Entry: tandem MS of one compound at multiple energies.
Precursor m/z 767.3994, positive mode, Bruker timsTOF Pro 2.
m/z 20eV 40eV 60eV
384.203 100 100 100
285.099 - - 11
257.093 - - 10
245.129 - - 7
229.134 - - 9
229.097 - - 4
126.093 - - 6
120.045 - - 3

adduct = [2M+H]+
fragments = 384.203 C20H26N5O3+; 285.099 C14H13N4O3+
formula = C20H25N5O3
smiles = CC1CCN(C(=O)c2ccc(NC(=O)c3cn(C4CCOC4)nn3)cc2)CC1
